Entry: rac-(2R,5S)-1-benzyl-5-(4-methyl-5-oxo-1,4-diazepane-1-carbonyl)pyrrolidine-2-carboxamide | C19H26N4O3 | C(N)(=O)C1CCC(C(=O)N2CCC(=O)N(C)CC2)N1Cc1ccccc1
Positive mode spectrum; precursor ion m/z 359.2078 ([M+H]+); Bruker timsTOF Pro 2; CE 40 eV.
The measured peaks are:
- above 30% of base peak: 91.0547 [C7H7+]
- 5-30%: 314.1866 [C18H24N3O2+]	203.1185 [C12H15N2O+]	158.0970 [C11H12N+]
